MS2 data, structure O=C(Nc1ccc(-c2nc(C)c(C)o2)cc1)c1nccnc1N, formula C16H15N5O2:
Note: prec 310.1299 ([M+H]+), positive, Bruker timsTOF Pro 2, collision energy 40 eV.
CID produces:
above 30% of base peak	215.082 [C12H11N2O2+]
5-30%	94.041 [C4H4N3+] / 146.025 / 189.103 [C11H13N2O+]
below 5%	96.056 [C4H6N3+] / 145.040 / 190.098
